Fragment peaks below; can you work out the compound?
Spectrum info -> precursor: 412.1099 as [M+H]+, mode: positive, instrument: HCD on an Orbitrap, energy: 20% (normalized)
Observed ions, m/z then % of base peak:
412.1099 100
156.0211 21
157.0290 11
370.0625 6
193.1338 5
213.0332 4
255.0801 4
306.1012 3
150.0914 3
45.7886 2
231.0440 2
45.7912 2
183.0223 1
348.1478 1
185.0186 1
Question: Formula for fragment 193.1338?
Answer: C11H17N2O+
Question: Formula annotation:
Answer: C18H22ClN3O4S
Question: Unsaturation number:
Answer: 9
Question: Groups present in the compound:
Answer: lactam, methoxy, aniline nitrogen, sulfonamide, benzene ring, aryl chloride
Question: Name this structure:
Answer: N-(3-CHLORO-4-METHOXYPHENYL)-1-OXO-2-(PROPAN-2-YL)-1H,2H,3H,4H,5H-PYRROLO[1,2-A][1,4]DIAZEPINE-8-SULFONAMIDE
Question: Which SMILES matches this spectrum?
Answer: COc1ccc(NS(=O)(=O)c2cc3n(c2)CCCN(C(C)C)C3=O)cc1Cl
